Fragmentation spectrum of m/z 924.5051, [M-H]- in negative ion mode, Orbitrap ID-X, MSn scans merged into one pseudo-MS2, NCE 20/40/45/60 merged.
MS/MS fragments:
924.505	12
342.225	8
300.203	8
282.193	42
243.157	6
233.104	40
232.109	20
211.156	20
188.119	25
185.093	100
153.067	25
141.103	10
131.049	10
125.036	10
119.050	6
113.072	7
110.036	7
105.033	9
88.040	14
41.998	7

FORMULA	C43H67N13O10
SMILES	N(C(=O)C(NC(=O)C(CCCN=C(N)N)NC(=O)CNC)C(C)C)C(Cc1ccc(O)cc1)C(=O)NC(C(=O)NC(Cc1cnc[nH]1)C(=O)N1CCCC1C(=O)NC(C)C(=O)O)C(C)CC
